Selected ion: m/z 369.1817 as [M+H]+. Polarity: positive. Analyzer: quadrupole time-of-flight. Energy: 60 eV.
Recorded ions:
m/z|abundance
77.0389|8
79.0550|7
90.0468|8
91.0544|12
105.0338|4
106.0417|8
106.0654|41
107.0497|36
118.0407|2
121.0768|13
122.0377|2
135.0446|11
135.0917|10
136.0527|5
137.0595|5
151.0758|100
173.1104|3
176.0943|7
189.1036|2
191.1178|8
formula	C21H24N2O4
smiles	COc1ccc(CC(=O)Nc2ccc(N3CCCC3=O)c(C)c2)cc1OC
